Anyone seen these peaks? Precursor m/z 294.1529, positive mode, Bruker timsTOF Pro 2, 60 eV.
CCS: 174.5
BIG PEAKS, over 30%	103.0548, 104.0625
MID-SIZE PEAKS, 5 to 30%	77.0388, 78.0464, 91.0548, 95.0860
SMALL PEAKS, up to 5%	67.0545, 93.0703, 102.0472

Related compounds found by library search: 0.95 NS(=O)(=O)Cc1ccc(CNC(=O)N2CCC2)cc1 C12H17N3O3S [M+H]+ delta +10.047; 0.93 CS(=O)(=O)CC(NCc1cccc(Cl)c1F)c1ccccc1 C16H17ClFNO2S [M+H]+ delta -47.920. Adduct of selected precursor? [M+H]+. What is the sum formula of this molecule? C16H23NO2S. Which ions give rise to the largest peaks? 104.0625 C8H8+; 103.0548 C8H7+; 95.0860 C7H11+; 91.0548 C7H7+; 78.0464 C6H6+; 77.0388 C6H5+; 67.0545 C5H7+. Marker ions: 91.0548 = benzyl/tropylium; 77.0388 = phenyl. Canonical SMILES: CS(=O)(=O)Cc1ccc(CNC2CC3CCC2C3)cc1.
